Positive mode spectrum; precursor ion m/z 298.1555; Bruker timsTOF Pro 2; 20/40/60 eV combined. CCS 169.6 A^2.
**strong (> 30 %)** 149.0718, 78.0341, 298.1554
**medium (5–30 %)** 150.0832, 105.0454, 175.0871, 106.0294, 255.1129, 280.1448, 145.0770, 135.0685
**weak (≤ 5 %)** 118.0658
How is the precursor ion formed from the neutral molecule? [M+H]+
Which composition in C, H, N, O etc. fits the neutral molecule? C17H19N3O2
Proposed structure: COc1cccc(N2CCN(C(=O)c3ccccn3)CC2)c1
